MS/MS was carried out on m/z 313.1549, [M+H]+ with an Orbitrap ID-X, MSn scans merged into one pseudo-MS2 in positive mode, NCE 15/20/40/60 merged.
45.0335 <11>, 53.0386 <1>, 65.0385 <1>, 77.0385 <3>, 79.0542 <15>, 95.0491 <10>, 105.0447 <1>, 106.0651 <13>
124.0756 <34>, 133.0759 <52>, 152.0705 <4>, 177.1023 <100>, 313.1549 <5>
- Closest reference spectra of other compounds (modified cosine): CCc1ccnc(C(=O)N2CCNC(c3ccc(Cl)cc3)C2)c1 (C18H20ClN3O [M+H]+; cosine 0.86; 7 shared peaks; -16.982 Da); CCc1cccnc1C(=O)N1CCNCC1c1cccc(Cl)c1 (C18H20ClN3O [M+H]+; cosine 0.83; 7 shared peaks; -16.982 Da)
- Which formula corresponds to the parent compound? C18H20N2O3
- Assign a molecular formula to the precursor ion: C18H21N2O3+
- Which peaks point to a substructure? 77.0385 = phenyl
- Predicted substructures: amide; methoxy; benzene ring; pyridine
- Proposed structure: COc1ccc2c(c1)OCCN(C(=O)c1ncc(C)cc1C)C2
